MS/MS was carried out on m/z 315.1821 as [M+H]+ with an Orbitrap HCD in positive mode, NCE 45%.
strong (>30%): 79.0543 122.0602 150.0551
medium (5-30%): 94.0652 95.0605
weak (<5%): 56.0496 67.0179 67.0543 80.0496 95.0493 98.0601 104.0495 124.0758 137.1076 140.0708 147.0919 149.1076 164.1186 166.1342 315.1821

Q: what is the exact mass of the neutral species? 314.1743. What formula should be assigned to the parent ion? C17H23N4O2+. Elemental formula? C17H22N4O2. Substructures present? amide; pyridine; pyrrolidine; pyrazole. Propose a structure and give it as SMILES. CCc1cc(C(=O)N2CCC(Cc3cnn(C)c3)C2)cc(=O)[nH]1.
